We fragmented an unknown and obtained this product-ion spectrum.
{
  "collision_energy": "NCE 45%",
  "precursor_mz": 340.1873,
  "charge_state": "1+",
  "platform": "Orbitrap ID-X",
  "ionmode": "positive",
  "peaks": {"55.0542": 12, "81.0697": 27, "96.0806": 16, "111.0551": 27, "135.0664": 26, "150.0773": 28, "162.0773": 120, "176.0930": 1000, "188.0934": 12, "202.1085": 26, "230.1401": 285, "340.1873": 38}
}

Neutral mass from [M+H]+: 340.1873 - 1.0073 = 339.1800 Da.
For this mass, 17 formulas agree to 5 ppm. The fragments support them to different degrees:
C9H22F5N7O -1.7 ppm, 20%
C16H25N3O5 +1.8 ppm, 5%
C17H21N7O -2.2 ppm, 100%
C14H27F2N3O2S +2.4 ppm, 5%
C10H26N7O4P +4.8 ppm, 23%
Fragment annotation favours C17H21N7O, with a -2.2 ppm error and RDBE of 11.
Identify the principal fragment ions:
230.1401 C12H16N5+, loss of C5H6N2O
176.0930 C8H10N5+, loss of C9H12N2O
162.0773 C7H8N5+, loss of C10H14N2O
Substructures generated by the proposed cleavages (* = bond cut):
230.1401 *CC1CCCN(c2ccc3nnc(C)n3n2)C1
Match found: C17H21N7O / c1nc(OCC2CCCN(c3ccc4nnc(C)n4n3)C2)ncc1C
